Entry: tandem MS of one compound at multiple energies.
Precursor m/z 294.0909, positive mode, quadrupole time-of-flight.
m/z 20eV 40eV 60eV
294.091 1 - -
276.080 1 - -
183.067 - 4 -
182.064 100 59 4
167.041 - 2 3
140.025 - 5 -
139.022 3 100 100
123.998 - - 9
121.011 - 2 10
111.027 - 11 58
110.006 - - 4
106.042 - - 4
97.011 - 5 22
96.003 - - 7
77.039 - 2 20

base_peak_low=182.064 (C9H12NOS+); base_peak_high=139.022 (C7H7OS+)
ADDUCT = [M+H]+
FRAGMENTS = 182.064 C9H12NOS+, 139.022 C7H7OS+, 111.027 C6H7S+, 97.011 C5H5S+
FORMULA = C13H15N3O3S
SMILES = CCc1ccsc1C(=O)NCCn1cnc(C(=O)O)c1
